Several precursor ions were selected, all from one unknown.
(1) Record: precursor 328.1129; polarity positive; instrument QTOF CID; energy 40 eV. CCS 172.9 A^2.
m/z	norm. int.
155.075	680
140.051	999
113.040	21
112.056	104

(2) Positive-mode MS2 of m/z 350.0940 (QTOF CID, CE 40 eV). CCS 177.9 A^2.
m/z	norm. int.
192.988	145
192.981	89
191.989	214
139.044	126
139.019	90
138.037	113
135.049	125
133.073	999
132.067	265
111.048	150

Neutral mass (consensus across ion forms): 327.1056 from 328.1129 as [M+H]+; 327.1048 from 350.0940 as [M+Na]+
formula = C14H18FN3O3S
fragments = from the [M+H]+ precursor, 140.051 C7H7FNO+, 112.056 C6H7FN+
smiles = COc1cc(F)ccc1N(C)S(=O)(=O)c1cn(C(C)C)cn1
